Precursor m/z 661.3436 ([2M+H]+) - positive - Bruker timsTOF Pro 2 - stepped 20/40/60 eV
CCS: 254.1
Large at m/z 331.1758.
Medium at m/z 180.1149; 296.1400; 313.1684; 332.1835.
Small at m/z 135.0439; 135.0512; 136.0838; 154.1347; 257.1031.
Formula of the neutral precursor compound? C17H22N4O3. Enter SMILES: c1c(CNC(=O)Nc2cnn(CC(C)C)c2C)cccc1C(=O)O.
